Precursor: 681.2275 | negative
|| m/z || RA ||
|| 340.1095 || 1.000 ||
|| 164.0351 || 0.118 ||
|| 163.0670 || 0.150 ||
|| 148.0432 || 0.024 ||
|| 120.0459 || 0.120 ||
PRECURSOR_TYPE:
[2M-H]-
Formula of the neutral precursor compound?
C18H16FN3O3
Which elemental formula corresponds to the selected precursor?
C36H31F2N6O6-
2D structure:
O=C(NCCc1nc2c(F)cccc2n1C)c1cccc(C(=O)O)c1
Instrument:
Bruker timsTOF Pro 2
Energy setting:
20/40/60 eV combined
Collision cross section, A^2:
241.1
